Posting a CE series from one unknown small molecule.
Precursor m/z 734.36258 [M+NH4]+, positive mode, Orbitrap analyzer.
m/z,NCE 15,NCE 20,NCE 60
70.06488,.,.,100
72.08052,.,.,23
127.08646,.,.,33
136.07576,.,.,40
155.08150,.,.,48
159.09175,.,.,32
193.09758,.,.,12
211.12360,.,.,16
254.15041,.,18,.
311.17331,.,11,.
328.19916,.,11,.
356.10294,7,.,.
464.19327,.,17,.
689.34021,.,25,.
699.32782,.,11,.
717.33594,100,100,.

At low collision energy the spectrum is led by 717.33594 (C36H45N8O8+); at high energy, 70.06488 (C4H8N+) takes over.
{"fragments": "717.33594 C36H45N8O8+, 699.32782 C36H43N8O7+, 689.34021 C35H45N8O7+, 159.09175 C10H11N2+, 136.07576 C8H10NO+, 72.08052 C4H10N+, 70.06488 C4H8N+", "formula": "C36H44N8O8", "smiles": "CC(C)C1NC(=O)CNC(=O)C2CCCN2C(=O)C(Cc2c[nH]c3ccccc23)NC(=O)CNC(=O)C(Cc2ccc(O)cc2)NC(=O)CNC1=O", "name": "Cyclo(glycyltryptophylprolylglycylvalylglycyltyrosyl)"}
